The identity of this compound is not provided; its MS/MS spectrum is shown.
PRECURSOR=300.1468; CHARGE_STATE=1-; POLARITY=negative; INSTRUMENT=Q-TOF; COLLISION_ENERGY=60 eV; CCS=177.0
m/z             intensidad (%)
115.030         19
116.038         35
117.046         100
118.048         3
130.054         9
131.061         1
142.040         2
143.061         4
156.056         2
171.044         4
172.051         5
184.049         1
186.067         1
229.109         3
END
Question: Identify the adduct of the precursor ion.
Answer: [M-H]-
Question: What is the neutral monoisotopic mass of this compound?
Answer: 301.1539
Question: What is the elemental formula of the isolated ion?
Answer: C15H18N5O2-
Question: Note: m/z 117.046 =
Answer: C7H5N2-
Question: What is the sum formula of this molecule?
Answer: C15H19N5O2
Question: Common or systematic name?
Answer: N-methyl-2-(4-{1H-pyrrolo[2,3-b]pyridine-6-carbonyl}piperazin-1-yl)acetamide
Question: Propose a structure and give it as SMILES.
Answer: CNC(=O)CN1CCN(C(=O)c2ccc3cc[nH]c3n2)CC1
